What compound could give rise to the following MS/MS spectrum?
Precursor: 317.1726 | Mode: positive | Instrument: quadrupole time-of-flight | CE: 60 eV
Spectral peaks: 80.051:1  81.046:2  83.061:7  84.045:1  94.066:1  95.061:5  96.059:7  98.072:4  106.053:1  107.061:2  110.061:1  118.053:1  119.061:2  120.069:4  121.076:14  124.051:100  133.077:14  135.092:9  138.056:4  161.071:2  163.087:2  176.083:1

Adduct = [M+H]+
Neutral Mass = 316.1648
Precursor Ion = C15H21N6O2+
Fragments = 135.092 C8H11N2+, 133.077 C8H9N2+, 124.051 C5H6N3O+, 121.076 C7H9N2+, 98.072 C4H8N3+, 96.059 C6H8O+, 95.061 C5H7N2+, 83.061 C4H7N2+
Formula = C15H20N6O2
Smiles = CN1C(=O)CCC(C(=O)Nc2nccn2C)C1c1nccn1C
